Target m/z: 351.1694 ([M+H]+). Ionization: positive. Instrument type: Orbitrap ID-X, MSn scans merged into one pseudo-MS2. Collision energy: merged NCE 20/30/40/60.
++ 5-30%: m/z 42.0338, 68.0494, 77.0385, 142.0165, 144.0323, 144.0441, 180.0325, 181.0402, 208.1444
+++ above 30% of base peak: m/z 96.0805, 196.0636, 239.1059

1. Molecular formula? C16H23ClN6O
2. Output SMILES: CC(C)c1noc(CN2CCC(N(C)c3ncc(Cl)cn3)CC2)n1
